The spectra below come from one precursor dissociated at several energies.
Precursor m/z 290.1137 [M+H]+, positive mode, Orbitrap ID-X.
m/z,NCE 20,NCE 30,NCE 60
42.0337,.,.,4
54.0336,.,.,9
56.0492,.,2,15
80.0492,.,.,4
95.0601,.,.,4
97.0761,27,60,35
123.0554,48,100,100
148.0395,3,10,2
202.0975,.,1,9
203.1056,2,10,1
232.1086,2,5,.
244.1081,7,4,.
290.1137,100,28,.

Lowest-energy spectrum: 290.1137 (C14H16N3O4+) on top. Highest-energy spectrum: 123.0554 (C6H7N2O+) on top.
For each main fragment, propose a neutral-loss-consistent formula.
148.0395 C8H6NO2+; 123.0554 C6H7N2O+; 97.0761 C5H9N2+
Top-ranked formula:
C14H15N3O4
Proposed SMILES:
Cc1cc(C(=O)Nc2cccc(OCC(=O)O)c2)n(C)n1
